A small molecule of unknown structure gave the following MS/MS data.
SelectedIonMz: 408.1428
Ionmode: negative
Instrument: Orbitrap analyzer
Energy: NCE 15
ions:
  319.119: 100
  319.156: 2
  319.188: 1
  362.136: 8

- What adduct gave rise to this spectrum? [M+HCOO]-
- Name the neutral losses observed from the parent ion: CH2O2 (formic acid from the adduct) to 362.136
- What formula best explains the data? C18H17N7O2
- Connectivity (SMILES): NC(=O)C1Cc2ccccc2CN1C(=O)c1cccc(-n2nnnc2N)c1
